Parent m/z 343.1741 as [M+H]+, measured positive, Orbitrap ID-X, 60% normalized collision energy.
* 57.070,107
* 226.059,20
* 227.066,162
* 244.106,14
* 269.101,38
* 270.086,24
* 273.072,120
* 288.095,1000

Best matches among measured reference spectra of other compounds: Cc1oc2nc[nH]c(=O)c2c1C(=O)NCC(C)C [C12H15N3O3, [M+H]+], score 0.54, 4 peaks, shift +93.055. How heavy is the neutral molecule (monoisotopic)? 342.1667. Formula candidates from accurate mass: C16H21F3N4O (+0.2 ppm), C15H32Cl2N2S (+1.5 ppm), C13H23ClN8O (-4.4 ppm), C9H18F4N10 (+4.7 ppm); 26 CHNOPSFCl formulas within 5 ppm. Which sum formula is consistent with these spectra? C16H21F3N4O. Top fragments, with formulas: 269.101 C12H12F3N4+, 57.070 C4H9+. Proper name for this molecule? 5-tert-butyl-N-(2-methylpropyl)-7-(trifluoromethyl)pyrazolo[1,5-a]pyrimidine-2-carboxamide. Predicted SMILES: CC(C)CNC(=O)c1cc2nc(C(C)(C)C)cc(C(F)(F)F)n2n1.
